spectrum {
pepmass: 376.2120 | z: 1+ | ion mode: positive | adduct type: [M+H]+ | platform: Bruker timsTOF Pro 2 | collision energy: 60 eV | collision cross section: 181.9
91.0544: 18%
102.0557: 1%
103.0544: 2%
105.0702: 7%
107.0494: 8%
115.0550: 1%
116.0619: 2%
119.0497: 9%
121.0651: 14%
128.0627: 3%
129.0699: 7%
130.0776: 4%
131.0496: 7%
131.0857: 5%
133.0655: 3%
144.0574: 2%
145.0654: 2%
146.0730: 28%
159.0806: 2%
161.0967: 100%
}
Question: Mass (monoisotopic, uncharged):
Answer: 375.2046
Question: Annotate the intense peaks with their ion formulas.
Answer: 161.0967 C11H13O+; 146.0730 C10H10O+; 129.0699 C10H9+; 121.0651 C8H9O+; 119.0497 C8H7O+; 107.0494 C7H7O+; 105.0702 C8H9+; 91.0544 C7H7+
Question: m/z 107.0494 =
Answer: C7H7O+
Question: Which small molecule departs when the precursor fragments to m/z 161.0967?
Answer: C10H17NO4
Question: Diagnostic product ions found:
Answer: 91.0544 = benzyl/tropylium
Question: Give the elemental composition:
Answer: C21H29NO5
Question: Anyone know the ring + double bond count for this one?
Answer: 8
Question: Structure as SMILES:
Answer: COc1ccc2c(c1)CCCC2CC(=O)N(CCC(=O)O)C1CCOCC1
